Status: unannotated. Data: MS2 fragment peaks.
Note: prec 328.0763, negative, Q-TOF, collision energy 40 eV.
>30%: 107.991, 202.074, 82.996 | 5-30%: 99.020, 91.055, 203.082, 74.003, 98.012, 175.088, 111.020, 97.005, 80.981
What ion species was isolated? [M-H]-. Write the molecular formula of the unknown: C16H15N3O3S. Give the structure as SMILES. O=C(Cn1nc(-c2cccs2)oc1=O)NCCc1ccccc1.
